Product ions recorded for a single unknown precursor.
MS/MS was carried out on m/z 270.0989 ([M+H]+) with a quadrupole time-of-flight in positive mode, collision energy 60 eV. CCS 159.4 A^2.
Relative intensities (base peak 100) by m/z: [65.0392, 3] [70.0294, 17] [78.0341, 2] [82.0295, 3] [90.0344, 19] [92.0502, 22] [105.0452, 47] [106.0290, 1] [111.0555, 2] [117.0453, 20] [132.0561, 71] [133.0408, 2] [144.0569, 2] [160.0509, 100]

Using [M+H]+, the arithmetic 270.0989 - 1.0073 gives 269.0916 Da for M.
Searched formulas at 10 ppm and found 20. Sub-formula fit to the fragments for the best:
C13H11N5O2 +1.3 ppm, 100%
C10H12FN5O3 -3.0 ppm, 100%
C8H12ClN9 +4.5 ppm, 94%
C11H16N3O3P -4.8 ppm, 100%
Rather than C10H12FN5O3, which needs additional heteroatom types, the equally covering C13H11N5O2 is selected (+1.3 ppm, RDBE 11).
My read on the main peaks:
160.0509 C8H6N3O+, loss of C5H6N2O
132.0561 C7H6N3+, loss of C6H6N2O2
117.0453 C7H5N2+, loss of C6H7N3O2
So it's COc1cc(C(=O)Nc2nc3ccccc3[nH]2)ncn1, which fits C13H11N5O2.
